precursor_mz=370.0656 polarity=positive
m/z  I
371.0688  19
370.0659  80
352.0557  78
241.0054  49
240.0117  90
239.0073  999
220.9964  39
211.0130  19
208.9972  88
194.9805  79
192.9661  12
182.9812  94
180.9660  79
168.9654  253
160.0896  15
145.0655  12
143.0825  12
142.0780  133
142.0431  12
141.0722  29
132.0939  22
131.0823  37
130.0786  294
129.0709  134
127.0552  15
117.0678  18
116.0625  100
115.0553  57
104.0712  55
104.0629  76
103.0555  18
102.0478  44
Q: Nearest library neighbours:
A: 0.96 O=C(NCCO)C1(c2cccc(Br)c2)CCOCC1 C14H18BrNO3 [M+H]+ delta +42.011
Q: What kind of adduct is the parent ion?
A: [M+H]+
Q: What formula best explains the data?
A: C16H20BrNO4
Q: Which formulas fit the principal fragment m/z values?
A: 239.0073 C11H12BrO+; 168.9654 C7H6Br+; 130.0786 C10H10+
Q: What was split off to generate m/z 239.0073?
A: C5H9NO3
Q: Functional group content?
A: carboxylic acid, amide, benzene ring, aryl bromide
Q: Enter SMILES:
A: CN(CCC(=O)O)C(=O)C1(c2cccc(Br)c2)CCOCC1
Q: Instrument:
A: Bruker timsTOF Pro 2
Q: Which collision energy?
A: stepped 20/40/60 eV
Q: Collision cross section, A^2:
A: 172.3
